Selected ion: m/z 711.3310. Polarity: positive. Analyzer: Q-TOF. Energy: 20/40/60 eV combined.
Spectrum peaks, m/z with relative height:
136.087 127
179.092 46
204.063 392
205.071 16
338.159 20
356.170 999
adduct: [2M+H]+
formula: C16H20F3N5O
smiles: Cc1cc(C(=O)NCCc2nnc3n2CCC3)c(C)n1CC(F)(F)F
